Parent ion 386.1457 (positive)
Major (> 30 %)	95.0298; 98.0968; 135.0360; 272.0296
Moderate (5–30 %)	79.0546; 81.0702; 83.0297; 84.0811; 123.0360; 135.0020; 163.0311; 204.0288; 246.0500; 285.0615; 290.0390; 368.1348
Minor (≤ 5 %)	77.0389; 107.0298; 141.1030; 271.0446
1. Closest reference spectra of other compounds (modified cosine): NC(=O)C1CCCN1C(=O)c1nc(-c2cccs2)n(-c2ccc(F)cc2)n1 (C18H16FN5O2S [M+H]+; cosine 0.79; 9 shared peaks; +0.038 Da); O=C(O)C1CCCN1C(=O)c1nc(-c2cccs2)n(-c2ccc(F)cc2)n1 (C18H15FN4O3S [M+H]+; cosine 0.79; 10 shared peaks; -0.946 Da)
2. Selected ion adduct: [M+H]+
3. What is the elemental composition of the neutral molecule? C19H20FN5OS
4. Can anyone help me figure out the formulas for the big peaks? 272.0296 C13H7FN3OS+, 98.0968 C6H12N+, 95.0298 C6H4F+
5. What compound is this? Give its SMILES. NCC1CCCCN1C(=O)c1nc(-c2cccs2)n(-c2ccc(F)cc2)n1
6. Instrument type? Bruker timsTOF Pro 2
7. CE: 60 eV
8. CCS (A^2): 200.6
